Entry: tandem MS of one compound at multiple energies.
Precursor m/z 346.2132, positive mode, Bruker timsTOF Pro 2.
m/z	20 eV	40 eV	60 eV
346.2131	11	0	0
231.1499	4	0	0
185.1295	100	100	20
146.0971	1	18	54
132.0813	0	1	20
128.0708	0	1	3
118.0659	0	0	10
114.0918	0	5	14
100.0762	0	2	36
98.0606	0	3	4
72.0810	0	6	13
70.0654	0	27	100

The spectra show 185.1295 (C9H17N2O2+) as the strongest signal at low energy, with 70.0654 (C4H8N+) taking its place at high energy.
Question: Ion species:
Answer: [M+H]+
Question: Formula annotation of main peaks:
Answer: 185.1295 C9H17N2O2+, 146.0971 C10H12N+, 132.0813 C9H10N+, 118.0659 C8H8N+, 114.0918 C6H12NO+, 100.0762 C5H10NO+, 72.0810 C4H10N+, 70.0654 C4H8N+
Question: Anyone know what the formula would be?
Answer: C19H27N3O3
Question: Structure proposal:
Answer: O=C(C(C)N(C)CC(=O)N1CCOCC1)N1CCCc2ccccc21
